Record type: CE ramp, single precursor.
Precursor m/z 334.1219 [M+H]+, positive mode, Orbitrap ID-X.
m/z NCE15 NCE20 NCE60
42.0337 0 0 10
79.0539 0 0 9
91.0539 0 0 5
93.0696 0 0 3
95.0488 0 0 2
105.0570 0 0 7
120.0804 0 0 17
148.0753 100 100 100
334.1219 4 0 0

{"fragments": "148.0753 C9H10NO+; 120.0804 C8H10N+", "formula": "C16H19N3O3S", "smiles": "CCOC(=O)c1sc(NC(=O)c2ccc(N(C)C)cc2)nc1C"}
